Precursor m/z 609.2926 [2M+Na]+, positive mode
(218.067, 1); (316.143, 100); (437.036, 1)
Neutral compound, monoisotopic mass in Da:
293.1528
What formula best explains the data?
C18H19N3O
Assign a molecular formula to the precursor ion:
C36H38N6NaO2+
Instrument:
Bruker timsTOF Pro 2
Which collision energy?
stepped 20/40/60 eV
Collision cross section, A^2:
237.6
